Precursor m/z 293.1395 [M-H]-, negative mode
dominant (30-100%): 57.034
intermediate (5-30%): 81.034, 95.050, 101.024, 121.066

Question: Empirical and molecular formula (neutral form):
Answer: C16H22O5
Question: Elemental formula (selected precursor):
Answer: C16H21O5-
Question: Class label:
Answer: Fatty acids and conjugates
Question: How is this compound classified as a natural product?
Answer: Fatty acids > Eicosanoids > Prostaglandins
Question: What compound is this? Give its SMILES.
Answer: CC(=O)CCCC=CC1CC(=O)CC1C(O)C=CC(=O)O
Question: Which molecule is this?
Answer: (E)-4-hydroxy-4-[4-oxo-2-[(E)-6-oxohept-1-enyl]cyclopentyl]but-2-enoic acid
Question: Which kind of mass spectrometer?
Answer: Orbitrap ID-X
Question: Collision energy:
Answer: 60% (normalized)
